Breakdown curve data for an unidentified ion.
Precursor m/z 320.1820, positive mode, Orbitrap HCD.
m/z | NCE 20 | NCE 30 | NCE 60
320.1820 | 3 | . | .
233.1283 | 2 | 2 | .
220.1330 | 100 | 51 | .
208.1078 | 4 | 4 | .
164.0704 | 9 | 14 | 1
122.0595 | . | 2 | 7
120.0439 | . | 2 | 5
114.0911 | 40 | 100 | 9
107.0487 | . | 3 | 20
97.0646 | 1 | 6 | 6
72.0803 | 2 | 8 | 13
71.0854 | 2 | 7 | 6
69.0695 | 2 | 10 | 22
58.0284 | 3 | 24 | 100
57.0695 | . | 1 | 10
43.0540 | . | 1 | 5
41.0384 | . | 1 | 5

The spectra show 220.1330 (C13H18NO2+) as the strongest signal at low energy, with 58.0284 (C2H4NO+) taking its place at high energy.
ADDUCT: [M+H]+
FRAGMENTS: 220.1330 C13H18NO2+, 164.0704 C9H10NO2+, 114.0911 C6H12NO+, 107.0487 C7H7O+, 72.0803 C4H10N+, 58.0284 C2H4NO+
FORMULA: C14H21N7O2
SMILES: CC(C)(C)NC(=O)COc1ccc(CNn2nnnc2N)cc1
